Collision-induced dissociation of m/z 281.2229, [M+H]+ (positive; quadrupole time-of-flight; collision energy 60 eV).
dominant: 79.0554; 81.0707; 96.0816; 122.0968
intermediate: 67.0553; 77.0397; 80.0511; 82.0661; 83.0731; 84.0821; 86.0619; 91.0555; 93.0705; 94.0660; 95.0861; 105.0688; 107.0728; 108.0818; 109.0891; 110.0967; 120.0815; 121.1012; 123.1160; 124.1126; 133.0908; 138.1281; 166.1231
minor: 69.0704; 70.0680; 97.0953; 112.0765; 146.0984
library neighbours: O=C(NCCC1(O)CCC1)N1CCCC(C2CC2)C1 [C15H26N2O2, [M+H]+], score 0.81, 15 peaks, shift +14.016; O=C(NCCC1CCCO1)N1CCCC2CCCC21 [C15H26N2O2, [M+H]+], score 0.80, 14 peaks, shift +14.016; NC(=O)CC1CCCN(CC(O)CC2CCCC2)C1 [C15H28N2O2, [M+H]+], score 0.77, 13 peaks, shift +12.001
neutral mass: 280.2151
formula: C16H28N2O2
smiles: COC1CCN(C(=O)N2CCCC23CCCCC3)CC1
